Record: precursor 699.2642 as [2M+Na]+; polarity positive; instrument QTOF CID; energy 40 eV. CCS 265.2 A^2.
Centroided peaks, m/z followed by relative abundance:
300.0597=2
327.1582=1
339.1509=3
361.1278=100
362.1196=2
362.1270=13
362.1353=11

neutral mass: 338.1379
formula: C18H18N4O3
precursor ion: C36H36N8NaO6+
